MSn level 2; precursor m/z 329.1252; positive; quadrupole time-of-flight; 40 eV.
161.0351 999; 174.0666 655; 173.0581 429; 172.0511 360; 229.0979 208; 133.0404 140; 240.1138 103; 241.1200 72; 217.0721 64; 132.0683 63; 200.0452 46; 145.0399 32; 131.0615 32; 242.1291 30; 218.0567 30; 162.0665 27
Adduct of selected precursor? [M+H-NH3]+. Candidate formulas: C16H19N5O4 (+2.2 ppm), C14H24FN5S2 (-3.6 ppm), C12H27NO8S (-3.7 ppm), C11H20ClN9O2 (+4.7 ppm), C12H21FN7O2P (-9.7 ppm); 54 CHNOPSFCl formulas within 10 ppm. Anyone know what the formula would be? C16H19N5O4. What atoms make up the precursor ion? C16H17N4O4+. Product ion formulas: 229.0979 C13H13N2O2+, 174.0666 C9H8N3O+, 172.0511 C9H6N3O+, 161.0351 C8H5N2O2+, 133.0404 C7H5N2O+. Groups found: amide, benzene ring, imidazole. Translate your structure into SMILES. NC(=O)C(NC(=O)c1ccc2c(c1)[nH]c(=O)n2C1CCCC1)C(N)=O. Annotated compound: 2-[(1-cyclopentyl-2-oxo-2,3-dihydro-1H-1,3-benzodiazol-5-yl)formamido]propanediamide.
